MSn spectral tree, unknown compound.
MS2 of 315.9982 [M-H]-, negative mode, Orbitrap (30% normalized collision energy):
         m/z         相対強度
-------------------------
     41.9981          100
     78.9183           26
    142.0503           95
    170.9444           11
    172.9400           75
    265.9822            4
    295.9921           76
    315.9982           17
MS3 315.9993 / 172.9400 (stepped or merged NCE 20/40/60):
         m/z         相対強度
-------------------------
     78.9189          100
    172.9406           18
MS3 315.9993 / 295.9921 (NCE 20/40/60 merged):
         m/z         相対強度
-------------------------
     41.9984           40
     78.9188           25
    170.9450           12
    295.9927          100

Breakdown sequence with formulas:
C12H12BrFNO3-, minus C6H9NO3 gives C6H3BrF-
C12H12BrFNO3-, minus FH gives C12H11BrNO3-
Determine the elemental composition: C12H13BrFNO3
Structural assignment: O=C(NC1(CO)CCOC1)c1ccc(Br)cc1F
